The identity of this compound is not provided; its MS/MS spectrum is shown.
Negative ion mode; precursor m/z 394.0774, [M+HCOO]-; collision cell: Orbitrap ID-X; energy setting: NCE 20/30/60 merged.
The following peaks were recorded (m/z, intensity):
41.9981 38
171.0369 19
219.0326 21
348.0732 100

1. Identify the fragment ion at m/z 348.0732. C17H13ClF2N3O-
2. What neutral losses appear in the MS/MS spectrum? CH2O2 (formic acid from the adduct) to 348.0732
3. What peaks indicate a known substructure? 41.9981 = cyanate
4. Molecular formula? C17H14ClF2N3O
5. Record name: N-[2-(5-chloro-1H-indol-3-yl)ethyl]-2,2-difluoro-2-(pyridin-3-yl)acetamide
6. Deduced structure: O=C(NCCc1c[nH]c2ccc(Cl)cc12)C(F)(F)c1cccnc1
